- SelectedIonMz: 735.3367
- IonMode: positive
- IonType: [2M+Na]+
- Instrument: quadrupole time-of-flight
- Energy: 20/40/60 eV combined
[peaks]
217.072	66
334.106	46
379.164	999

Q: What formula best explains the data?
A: C20H24N2O4
Q: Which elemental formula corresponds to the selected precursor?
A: C40H48N4NaO8+
Q: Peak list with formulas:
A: 379.164 C20H24N2NaO4+, 334.106 C18H17NNaO4+
Q: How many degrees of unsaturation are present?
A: 10
Q: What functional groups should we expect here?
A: amide; methoxy; benzene ring
Q: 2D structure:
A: COc1cccc(C(=O)N(C)C)c1OCC(=O)Nc1ccc(C)cc1C
